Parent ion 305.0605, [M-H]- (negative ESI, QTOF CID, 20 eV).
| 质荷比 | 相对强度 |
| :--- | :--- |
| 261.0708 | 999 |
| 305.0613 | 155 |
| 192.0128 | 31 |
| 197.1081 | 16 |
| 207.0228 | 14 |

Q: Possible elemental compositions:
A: C14H14N2O4S (+1.1 ppm), C7H14F3N4O4P (-8.8 ppm), C11H16Cl2N4O2 (+9.0 ppm); 72 CHNOPSFCl formulas within 10 ppm
Q: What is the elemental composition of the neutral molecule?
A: C14H14N2O4S
Q: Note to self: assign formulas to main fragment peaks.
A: 261.0708 C13H13N2O2S-, 192.0128 C9H6NO2S-
Q: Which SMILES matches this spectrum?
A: O=C(O)C1CCN(S(=O)(=O)c2cccc3cnccc23)C1
